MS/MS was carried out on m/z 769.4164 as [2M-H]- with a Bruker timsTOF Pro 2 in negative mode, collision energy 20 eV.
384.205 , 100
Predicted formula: C20H27N5O3.
